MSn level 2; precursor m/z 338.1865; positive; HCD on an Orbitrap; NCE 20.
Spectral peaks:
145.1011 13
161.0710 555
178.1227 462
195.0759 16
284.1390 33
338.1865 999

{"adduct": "[M+H]+", "neutral_mass": "337.1790", "candidate_formulas": "C20H23N3O2 (+0.6 ppm), C17H24FN3O3 (-2.8 ppm), C15H23F4N3O (+4.4 ppm); 16 CHNOPSFCl formulas within 5 ppm", "formula": "C20H23N3O2", "smiles": "COc1ccc2c(c1)CCN(C(=O)Nc1ccc3c(n1)CCC3)CC2"}
